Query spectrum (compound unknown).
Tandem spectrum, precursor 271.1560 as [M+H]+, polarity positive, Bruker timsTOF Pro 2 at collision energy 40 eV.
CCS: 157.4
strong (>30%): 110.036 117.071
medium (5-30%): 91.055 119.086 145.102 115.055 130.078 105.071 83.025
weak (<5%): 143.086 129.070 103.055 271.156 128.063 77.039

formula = C15H18N4O
groups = amide; benzene ring
smiles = Cn1cnc(C(=O)N2CCCc3ccccc3CC2)n1
